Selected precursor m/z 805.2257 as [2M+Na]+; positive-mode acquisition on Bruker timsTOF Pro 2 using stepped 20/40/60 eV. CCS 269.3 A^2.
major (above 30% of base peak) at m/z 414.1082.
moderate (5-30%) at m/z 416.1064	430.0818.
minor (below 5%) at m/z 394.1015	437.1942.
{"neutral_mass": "391.1177", "formula": "C16H20F3N3O3S"}
